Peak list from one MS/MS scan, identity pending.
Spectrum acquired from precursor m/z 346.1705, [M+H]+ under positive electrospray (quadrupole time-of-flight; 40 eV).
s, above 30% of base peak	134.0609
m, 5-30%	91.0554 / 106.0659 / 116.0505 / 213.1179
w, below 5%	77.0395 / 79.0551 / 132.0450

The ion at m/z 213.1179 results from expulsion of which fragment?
C8H7NO
Diagnostic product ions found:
77.0395 = phenyl
Molecular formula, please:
C17H23N5OS
Rings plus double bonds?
9
Q: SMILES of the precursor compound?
C(C)c1nsc(N2CCCN(C(=O)c3ccccc3NC)CC2)n1
